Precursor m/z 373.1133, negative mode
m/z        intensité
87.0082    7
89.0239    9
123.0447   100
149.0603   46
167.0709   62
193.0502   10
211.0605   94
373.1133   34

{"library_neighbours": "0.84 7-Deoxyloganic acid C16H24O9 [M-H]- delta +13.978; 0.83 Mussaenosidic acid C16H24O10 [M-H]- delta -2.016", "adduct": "[M-H]-", "neutral_mass": "374.1213", "candidate_formulas": "C16H22O10 (-1.9 ppm), C18H25ClFO3P (-2.2 ppm), C10H21ClF2N8OS (-2.6 ppm); 61 CHNOPSFCl formulas within 5 ppm", "formula": "C16H22O10", "class": "Terpene glycosides", "smiles": "O=C(O)C1=COC(OC2OC(CO)C(O)C(O)C2O)C2C(CO)=CCC12", "name": "Geniposidic acid", "instrument": "Orbitrap ID-X", "collision_energy": "20% (normalized)"}
